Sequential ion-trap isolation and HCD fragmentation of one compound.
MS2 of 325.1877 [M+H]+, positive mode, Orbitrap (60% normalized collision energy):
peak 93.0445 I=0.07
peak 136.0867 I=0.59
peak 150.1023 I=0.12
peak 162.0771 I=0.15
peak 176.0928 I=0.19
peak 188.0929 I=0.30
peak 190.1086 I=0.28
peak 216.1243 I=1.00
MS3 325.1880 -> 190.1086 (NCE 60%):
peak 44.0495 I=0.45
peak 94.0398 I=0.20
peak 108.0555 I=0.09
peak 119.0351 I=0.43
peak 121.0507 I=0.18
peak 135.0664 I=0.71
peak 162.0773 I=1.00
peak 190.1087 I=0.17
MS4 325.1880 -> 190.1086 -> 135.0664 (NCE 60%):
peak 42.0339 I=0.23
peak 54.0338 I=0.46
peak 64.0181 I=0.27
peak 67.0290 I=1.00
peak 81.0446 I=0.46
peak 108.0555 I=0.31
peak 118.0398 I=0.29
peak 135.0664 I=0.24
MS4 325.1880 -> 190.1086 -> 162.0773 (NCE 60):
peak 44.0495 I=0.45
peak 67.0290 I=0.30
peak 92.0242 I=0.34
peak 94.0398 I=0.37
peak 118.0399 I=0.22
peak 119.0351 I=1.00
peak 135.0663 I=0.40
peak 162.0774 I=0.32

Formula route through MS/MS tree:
C16H21N8+ -(C7H9N3)-> C9H12N5+ -(C3H5N)-> C6H7N4+
C16H21N8+ -(C7H9N3)-> C9H12N5+ -(C2H4)-> C7H8N5+
- What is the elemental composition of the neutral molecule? C16H20N8
- Structural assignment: C(C)n1cnc2c(N3CCN(c4ccnc(C)n4)CC3)ncnc21
